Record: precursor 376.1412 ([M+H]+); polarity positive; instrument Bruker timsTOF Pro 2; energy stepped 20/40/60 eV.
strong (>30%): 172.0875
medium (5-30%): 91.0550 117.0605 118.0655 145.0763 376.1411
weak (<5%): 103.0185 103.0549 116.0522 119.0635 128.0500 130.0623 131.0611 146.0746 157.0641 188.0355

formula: C20H17N5O3
smiles: CC(NC(=O)c1ccc2c(c1)C(=O)N(C)C2=O)c1ccc(-n2cncn2)cc1
